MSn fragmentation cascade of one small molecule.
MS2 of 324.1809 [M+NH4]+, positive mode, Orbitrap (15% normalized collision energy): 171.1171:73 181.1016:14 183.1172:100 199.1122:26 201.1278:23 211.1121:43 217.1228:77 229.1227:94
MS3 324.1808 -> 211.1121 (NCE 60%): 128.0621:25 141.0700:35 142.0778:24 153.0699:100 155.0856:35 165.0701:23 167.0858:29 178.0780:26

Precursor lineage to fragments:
C17H26NO5+ -(C2H11NO4)-> C15H15O+
1. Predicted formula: C17H22O5
2. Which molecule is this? Perymeniolide
3. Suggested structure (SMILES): C=C1C(=O)OC2C=C(COC(C)=O)CCC=C(CO)CCC12
